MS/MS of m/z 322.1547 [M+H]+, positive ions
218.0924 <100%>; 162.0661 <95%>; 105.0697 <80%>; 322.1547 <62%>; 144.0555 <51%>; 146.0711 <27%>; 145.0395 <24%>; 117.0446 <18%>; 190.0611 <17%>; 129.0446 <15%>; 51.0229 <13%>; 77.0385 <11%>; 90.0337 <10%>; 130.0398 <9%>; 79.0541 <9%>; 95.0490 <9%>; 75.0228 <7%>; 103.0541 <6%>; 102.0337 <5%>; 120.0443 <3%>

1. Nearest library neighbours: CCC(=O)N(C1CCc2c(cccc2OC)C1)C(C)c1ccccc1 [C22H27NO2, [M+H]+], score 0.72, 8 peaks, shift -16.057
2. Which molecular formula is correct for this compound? C19H19N3O2
3. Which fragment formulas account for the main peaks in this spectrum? 218.0924 C11H12N3O2+, 162.0661 C8H8N3O+, 105.0697 C8H9+
4. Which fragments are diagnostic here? 77.0385 = phenyl
5. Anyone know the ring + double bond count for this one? 12
6. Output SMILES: CCOC(=O)c1nc(NC(C)c2ccccc2)c2ccccc2n1
7. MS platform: Orbitrap ID-X, MSn scans merged into one pseudo-MS2
8. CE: stepped or merged NCE 20/30/40/60
